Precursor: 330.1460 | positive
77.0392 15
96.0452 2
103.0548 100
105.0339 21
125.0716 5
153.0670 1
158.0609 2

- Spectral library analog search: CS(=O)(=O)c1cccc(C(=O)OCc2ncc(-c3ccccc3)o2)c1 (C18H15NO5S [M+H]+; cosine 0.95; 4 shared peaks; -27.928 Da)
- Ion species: [M+H]+
- Formula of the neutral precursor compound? C17H19N3O4
- Precursor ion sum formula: C17H20N3O4+
- Can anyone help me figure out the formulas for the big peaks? 125.0716 C6H9N2O+, 77.0392 C6H5+
- Structure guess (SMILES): COC(=O)CC1C(=O)NCCN1Cc1ncc(-c2ccccc2)o1
- Instrument: Bruker timsTOF Pro 2
- Which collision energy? 60 eV
